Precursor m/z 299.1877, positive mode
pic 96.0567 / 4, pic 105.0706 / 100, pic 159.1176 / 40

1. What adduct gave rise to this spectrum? [M+H]+
2. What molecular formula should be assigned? C17H22N4O
3. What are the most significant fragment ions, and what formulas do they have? 159.1176 C12H15+; 105.0706 C8H9+; 96.0567 C4H6N3+
4. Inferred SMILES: Cc1cccc(C2(C(=O)NC(C)c3nc[nH]n3)CCCC2)c1
5. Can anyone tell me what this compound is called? 1-(3-methylphenyl)-N-[1-(1H-1,2,4-triazol-3-yl)ethyl]cyclopentane-1-carboxamide
6. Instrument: Bruker timsTOF Pro 2
7. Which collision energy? 40 eV
8. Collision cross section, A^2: 175.1
